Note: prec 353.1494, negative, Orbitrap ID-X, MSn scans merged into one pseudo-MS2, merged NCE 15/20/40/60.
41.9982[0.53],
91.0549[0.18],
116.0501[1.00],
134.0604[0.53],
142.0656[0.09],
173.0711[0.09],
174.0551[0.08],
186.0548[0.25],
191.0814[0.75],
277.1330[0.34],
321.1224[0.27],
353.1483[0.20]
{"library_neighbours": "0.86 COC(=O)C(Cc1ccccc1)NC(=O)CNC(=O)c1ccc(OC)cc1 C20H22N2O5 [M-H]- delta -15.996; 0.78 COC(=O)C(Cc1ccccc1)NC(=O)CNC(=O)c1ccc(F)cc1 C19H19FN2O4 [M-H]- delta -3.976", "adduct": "[M-H]-", "formula": "C20H22N2O4", "precursor_ion": "C20H21N2O4-", "diagnostic_ions": "41.9982 = cyanate", "rdbe": "11", "smiles": "COC(=O)C(Cc1ccccc1)NC(=O)CNC(=O)c1ccc(C)cc1"}
